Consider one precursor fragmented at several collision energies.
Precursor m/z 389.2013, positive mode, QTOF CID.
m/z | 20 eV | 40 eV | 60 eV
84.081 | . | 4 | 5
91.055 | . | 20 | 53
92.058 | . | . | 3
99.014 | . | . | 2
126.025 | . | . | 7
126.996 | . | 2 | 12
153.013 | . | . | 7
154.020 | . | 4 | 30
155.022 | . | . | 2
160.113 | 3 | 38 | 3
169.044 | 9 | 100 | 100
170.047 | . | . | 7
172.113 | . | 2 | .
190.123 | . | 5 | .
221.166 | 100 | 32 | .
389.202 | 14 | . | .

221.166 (C13H21N2O+) rules the low-energy spectrum, and 169.044 (C7H9N2OS+) rules the high-energy one.
- Identify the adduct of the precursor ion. [M+H]+
- Product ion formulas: 221.166 C13H21N2O+, 169.044 C7H9N2OS+, 160.113 C11H14N+, 154.020 C6H6N2OS+, 126.996 C4H3N2OS+, 91.055 C7H7+
- Formula: C20H28N4O2S
- Compound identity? 1-[(1-benzyl-3-hydroxypyrrolidin-3-yl)methyl]-1-methyl-3-[5-(propan-2-yl)-1,3-thiazol-2-yl]urea
- Any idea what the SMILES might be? CC(C)c1cnc(NC(=O)N(C)CC2(O)CCN(Cc3ccccc3)C2)s1
